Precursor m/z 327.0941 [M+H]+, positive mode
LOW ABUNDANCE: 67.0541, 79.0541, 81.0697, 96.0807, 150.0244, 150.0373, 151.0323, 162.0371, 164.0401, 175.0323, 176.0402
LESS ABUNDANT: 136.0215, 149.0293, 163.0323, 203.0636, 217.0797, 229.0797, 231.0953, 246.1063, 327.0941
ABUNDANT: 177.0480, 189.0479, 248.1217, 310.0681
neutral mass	326.0871
formula	C13H18N4O2S2
fragments	310.0681 C13H16N3O2S2+, 248.1217 C13H18N3S+, 231.0953 C13H15N2S+, 217.0797 C12H13N2S+, 203.0636 C11H11N2S+, 189.0479 C10H9N2S+, 177.0480 C9H9N2S+, 163.0323 C8H7N2S+
groups	sulfonamide, benzene ring, piperidine, thiazole
smiles	NS(=O)(=O)NCC1CCCN(c2nc3ccccc3s2)C1
instrument	Orbitrap ID-X
collision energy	merged NCE 20/30/60
